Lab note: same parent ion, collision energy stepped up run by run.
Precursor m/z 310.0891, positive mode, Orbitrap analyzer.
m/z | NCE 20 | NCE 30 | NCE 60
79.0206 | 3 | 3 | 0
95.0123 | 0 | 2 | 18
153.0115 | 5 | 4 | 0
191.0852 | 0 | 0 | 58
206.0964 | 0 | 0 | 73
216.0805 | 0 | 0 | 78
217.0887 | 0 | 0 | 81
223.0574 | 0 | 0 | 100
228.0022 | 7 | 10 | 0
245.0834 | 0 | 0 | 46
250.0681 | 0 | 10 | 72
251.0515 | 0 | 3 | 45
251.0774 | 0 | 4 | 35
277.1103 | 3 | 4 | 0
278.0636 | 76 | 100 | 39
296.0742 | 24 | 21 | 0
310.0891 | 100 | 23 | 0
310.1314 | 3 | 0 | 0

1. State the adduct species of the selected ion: [M+H]+
2. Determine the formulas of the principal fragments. 296.0742 C17H14NO2S+; 278.0636 C17H12NOS+; 251.0774 C16H13NS+; 251.0515 C16H11OS+; 250.0681 C16H12NS+
3. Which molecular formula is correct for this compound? C18H15NO2S
4. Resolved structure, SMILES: COC(=O)c1c(-c2ccc(-c3ccccc3)cc2)csc1N
